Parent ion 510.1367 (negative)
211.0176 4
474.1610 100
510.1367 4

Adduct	[M+Cl]-
Neutral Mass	475.1678
Candidate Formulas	C25H25N5O3S (-1.1 ppm), C17H33Cl2FN5O3P (-1.9 ppm), C12H29F4N7O4S2 (+3.0 ppm); 133 CHNOPSFCl formulas within 5 ppm
Formula	C25H25N5O3S
Precursor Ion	C25H25ClN5O3S-
Fragments	474.1610 C25H24N5O3S-, 211.0176 C8H7N2O3S-
Groups	sulfonamide; urea; benzene ring; pyrazole
Smiles	NS(=O)(=O)c1cccc(CNC(=O)NCc2cn(Cc3ccccc3)nc2-c2ccccc2)c1
Instrument	Orbitrap ID-X
Collision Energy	NCE 20
